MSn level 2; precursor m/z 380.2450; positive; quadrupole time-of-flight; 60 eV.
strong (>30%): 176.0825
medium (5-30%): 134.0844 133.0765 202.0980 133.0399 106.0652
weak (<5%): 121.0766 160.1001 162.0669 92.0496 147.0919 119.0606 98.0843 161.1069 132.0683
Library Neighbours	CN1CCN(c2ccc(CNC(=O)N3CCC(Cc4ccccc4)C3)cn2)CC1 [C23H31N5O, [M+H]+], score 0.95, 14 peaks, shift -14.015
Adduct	[M+H]+
Neutral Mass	379.2372
Formula	C22H29N5O
Precursor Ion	C22H30N5O+
Smiles	Cc1ccc2c(c1)CCN(C(=O)NCc1ccc(N3CCN(C)CC3)nc1)C2
